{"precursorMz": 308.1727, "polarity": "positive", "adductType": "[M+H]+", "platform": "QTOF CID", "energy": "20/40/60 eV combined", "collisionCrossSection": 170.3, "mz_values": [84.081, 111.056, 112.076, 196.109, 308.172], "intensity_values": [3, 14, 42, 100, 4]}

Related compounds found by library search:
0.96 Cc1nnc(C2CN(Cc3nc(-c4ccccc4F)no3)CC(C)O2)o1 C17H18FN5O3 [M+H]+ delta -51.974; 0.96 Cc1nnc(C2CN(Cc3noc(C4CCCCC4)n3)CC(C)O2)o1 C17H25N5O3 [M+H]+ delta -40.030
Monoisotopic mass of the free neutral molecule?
307.1644
Deduce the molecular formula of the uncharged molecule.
C14H21N5O3
Propose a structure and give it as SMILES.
Cc1nnc(C2CN(Cc3noc(C(C)C)n3)CC(C)O2)o1
